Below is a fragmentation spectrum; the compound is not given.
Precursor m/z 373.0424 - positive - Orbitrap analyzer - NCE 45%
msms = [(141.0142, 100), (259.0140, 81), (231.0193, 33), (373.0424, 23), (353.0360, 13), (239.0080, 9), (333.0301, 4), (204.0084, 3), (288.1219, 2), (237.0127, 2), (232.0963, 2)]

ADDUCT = [M+H]+
PRECURSOR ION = C16H10F5N2OS+
FRAGMENTS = 353.0360 C16H9F4N2OS+; 333.0301 C16H8F3N2OS+; 259.0140 C13H5F2N2S+; 239.0080 C10H5F2N2OS+; 231.0193 C9H6F3N2S+; 141.0142 C7H3F2O+
NEUTRAL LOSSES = FH (hydrogen fluoride) to 353.0360
FORMULA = C16H9F5N2OS
RDBE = 11
SMILES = Cc1cc(C(F)(F)F)nc2sc(C(=O)c3ccc(F)cc3F)c(N)c12
